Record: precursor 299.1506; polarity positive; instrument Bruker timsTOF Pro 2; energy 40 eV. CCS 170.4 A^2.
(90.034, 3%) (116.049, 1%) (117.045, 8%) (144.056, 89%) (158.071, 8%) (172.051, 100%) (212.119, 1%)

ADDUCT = [M+H]+
CANDIDATE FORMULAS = C9H18N10S (-1.1 ppm), C16H18N4O2 (+1.2 ppm), C11H18F4N4O (+5.5 ppm), C8H23ClN8S (-7.3 ppm); 27 CHNOPSFCl formulas within 10 ppm
FORMULA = C16H18N4O2
GROUPS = amide; benzene ring; morpholine
SMILES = O=C(c1cccc(-c2ncn[nH]2)c1)N1CCOC2(CCC2)C1
